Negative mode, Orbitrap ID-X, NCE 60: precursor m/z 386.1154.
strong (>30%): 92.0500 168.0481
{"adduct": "[M+Cl]-", "candidate_formulas": "C16H22ClN5O2 (-0.6 ppm), C10H23F2N3O8 (+1.9 ppm), C12H20F3N7S (+2.0 ppm), C14H26NO7P (+3.7 ppm), C13H23ClFN5O3 (-3.8 ppm); 30 CHNOPSFCl formulas within 5 ppm", "formula": "C16H22ClN5O2"}
